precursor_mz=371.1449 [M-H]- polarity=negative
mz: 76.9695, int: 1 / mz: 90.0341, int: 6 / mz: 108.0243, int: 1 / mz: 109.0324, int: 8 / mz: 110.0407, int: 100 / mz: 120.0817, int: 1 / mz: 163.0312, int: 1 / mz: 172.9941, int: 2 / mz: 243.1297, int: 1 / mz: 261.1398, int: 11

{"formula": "C17H25FN2O4S", "fragments": "261.1398 C15H18FN2O-; 110.0407 C6H5FN-; 90.0341 C6H4N-", "groups": "amide, methoxy, aniline nitrogen, sulfonamide, benzene ring, aryl fluoride", "smiles": "COC1(CNC(=O)c2cc(F)ccc2NS(C)(=O)=O)CCC(C)CC1", "instrument": "Bruker timsTOF Pro 2", "collision_energy": "60 eV", "ccs": "184.4"}
